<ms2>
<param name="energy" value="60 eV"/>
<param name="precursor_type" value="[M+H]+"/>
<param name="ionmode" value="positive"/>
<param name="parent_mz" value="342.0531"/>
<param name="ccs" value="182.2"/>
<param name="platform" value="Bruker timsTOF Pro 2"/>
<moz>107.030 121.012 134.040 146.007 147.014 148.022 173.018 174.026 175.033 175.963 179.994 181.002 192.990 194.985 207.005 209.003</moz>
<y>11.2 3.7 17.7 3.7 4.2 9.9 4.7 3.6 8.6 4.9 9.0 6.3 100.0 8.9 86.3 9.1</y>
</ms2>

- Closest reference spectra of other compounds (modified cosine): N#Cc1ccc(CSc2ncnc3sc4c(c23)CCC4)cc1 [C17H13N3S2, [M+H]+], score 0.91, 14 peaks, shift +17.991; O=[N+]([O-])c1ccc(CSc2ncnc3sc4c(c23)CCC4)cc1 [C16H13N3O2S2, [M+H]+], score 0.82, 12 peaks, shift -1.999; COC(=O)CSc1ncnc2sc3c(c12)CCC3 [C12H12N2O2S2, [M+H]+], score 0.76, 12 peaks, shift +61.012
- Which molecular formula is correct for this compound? C17H12FN3S2
- What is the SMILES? N#Cc1ccc(F)c(CSc2ncnc3sc4c(c23)CCC4)c1
